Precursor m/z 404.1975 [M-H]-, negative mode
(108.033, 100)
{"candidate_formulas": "C24H27N3O3 (-1.1 ppm), C18H28N7O2P (+1.4 ppm), C16H34ClF2N3O2S (+4.8 ppm); 38 CHNOPSFCl formulas within 5 ppm", "formula": "C24H27N3O3", "precursor_ion": "C24H26N3O3-", "fragments": "108.033 C5H4N2O-", "smiles": "CC(C)(COCc1ccccc1)NC(=O)Nc1ccc(=O)n(Cc2ccccc2)c1", "instrument": "Orbitrap ID-X", "collision_energy": "NCE 60"}
